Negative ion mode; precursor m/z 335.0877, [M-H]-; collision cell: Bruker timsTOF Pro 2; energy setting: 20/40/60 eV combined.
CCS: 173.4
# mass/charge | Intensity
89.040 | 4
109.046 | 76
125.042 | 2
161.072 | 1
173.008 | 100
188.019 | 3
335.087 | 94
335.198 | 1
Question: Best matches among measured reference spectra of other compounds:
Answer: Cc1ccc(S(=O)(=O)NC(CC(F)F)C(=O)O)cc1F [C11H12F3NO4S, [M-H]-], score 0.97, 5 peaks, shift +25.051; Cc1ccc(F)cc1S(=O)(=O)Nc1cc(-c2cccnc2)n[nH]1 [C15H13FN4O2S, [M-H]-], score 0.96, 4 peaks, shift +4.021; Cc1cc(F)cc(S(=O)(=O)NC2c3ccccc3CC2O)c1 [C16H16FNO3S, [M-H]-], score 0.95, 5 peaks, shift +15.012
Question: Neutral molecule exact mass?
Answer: 336.0944
Question: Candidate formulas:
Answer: C16H14F6O (+0.3 ppm), C16H17FN2O3S (+1.7 ppm), C14H19F2O5P (+3.5 ppm), C15H22ClFO3S (-3.7 ppm), C12H19ClFN4O2P (+9.4 ppm); 94 CHNOPSFCl formulas within 10 ppm
Question: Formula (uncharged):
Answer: C16H17FN2O3S
Question: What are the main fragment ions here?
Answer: 173.008 C7H6FO2S-; 109.046 C7H6F-; 89.040 C7H5-
Question: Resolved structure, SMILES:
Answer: Fc1ccc(C)c(S(=O)(=O)NC(C(=O)NC)c2ccccc2)c1
